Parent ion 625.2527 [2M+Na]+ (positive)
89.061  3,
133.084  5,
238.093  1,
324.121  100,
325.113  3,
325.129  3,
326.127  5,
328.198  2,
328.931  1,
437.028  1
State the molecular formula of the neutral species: C17H19NO4
The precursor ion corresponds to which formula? C34H38N2NaO8+
What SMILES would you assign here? O=C(Nc1ccc(C2CC2C(=O)O)cc1)C1CC2CCC1O2
What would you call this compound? rac-(1R,2R)-2-(4-{7-oxabicyclo[2.2.1]heptane-2-amido}phenyl)cyclopropane-1-carboxylic acid
Which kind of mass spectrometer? Bruker timsTOF Pro 2
Collision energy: 60 eV
CCS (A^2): 252.4
